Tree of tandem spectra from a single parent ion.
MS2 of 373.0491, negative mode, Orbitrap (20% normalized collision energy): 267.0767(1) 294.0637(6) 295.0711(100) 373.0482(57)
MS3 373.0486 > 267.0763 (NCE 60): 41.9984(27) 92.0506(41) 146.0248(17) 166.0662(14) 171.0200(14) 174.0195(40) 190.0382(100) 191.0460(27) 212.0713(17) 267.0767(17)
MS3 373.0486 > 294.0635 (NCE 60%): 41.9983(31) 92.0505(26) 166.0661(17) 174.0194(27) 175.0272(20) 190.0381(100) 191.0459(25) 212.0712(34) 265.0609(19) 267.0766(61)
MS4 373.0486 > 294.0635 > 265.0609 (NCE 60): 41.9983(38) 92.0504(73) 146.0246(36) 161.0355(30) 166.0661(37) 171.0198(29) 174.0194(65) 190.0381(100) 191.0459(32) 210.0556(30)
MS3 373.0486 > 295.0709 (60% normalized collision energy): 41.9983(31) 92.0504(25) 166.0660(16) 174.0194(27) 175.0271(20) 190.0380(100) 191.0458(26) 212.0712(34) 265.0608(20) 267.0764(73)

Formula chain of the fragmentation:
C17H13N2O6S- -(C2H2O3S)-> C15H11N2O3-
C17H13N2O6S- -(CH3O2S)-> C16H10N2O4- -(CHO)-> C15H9N2O3-
C17H13N2O6S- -(CH2O2S)-> C16H11N2O4-
adduct: [M-H]-
formula: C17H14N2O6S
class: 1-benzopyrans
name: Iguratimod
smiles: CS(=O)(=O)Nc1cc2occ(NC=O)c(=O)c2cc1Oc1ccccc1
